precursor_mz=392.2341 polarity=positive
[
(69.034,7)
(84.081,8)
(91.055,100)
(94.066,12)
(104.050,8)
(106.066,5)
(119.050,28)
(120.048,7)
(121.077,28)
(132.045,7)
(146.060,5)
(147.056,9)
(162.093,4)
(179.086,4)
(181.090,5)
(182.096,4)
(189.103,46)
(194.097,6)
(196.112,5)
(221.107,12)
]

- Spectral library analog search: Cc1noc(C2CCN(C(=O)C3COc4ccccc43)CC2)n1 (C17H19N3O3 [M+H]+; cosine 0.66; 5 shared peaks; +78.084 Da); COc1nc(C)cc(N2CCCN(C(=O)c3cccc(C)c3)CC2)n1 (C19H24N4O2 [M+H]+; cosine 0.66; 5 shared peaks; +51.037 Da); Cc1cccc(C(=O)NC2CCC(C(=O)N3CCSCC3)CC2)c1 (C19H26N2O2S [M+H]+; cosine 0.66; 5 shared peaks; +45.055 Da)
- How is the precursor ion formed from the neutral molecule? [M+H]+
- Which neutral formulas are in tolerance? C24H29N3O2 (+2.2 ppm), C16H34ClN7S (-4.3 ppm), C19H30ClN7 (+4.4 ppm), C15H32F3N3O5 (-6.6 ppm); 44 CHNOPSFCl formulas within 10 ppm
- MolecularFormula: C24H29N3O2
- Which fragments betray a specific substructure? 91.055 = benzyl/tropylium; 84.081 = tetrahydropyridinium (piperidine type)
- What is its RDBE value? 12
- Structure, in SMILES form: c1(C(=O)NCc2cccc(NC(=O)C3CC3)c2)ccc(CN2CCCCC2)cc1
- Putative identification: N-[(3-cyclopropaneamidophenyl)methyl]-4-[(piperidin-1-yl)methyl]benzamide
- Instrument: Bruker timsTOF Pro 2
- Collision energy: 60 eV
- CCS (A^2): 189.7
